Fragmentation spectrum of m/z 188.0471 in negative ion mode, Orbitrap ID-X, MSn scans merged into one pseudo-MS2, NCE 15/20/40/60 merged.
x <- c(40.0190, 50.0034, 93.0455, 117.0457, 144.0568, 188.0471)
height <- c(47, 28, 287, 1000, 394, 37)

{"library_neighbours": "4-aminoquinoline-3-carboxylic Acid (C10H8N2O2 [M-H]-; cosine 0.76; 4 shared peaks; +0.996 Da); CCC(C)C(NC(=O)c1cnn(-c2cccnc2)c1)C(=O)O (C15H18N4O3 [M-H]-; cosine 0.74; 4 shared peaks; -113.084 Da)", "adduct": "[M-H]-", "neutral_mass": "189.0538", "candidate_formulas": "C4H10F3N3S (-2.0 ppm), C9H7N3O2 (+2.9 ppm), C6H8FN3O3 (-3.1 ppm)", "formula": "C9H7N3O2", "fragments": "144.0568 C8H6N3-", "groups": "carboxylic acid, pyridine, pyrazole", "name": "1-(Pyridin-4-yl)-1H-pyrazole-4-carboxylic acid", "smiles": "O=C(O)c1cnn(-c2ccncc2)c1"}
